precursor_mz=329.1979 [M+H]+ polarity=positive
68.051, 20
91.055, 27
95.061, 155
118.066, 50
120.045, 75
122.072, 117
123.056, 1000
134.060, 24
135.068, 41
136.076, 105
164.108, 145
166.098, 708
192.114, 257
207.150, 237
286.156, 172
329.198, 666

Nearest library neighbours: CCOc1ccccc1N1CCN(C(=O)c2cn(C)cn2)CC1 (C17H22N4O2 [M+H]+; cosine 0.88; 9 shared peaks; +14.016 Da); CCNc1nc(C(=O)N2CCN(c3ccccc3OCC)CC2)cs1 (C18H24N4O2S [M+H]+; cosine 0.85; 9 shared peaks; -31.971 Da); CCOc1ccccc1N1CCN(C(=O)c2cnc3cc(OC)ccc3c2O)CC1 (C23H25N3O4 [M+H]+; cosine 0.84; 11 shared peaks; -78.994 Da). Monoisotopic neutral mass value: 328.1899. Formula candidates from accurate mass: C13H27F3N4S (-0.7 ppm), C12H30Cl2N6 (-0.8 ppm), C18H24N4O2 (+2.1 ppm), C10H29ClN8S (-5.5 ppm), C11H29FN6S2 (+8.3 ppm); 29 CHNOPSFCl formulas within 10 ppm. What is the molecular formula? C18H24N4O2. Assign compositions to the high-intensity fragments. 286.156 C16H20N3O2+; 207.150 C12H19N2O+; 192.114 C10H14N3O+; 166.098 C8H12N3O+; 123.056 C6H7N2O+. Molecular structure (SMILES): CCOc1ccccc1N1CCN(C(=O)c2c[nH]c(CC)n2)CC1. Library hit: 1-(2-ethoxyphenyl)-4-(2-ethyl-1H-imidazole-4-carbonyl)piperazine. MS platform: Bruker timsTOF Pro 2. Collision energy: 20/40/60 eV combined. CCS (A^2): 183.9.
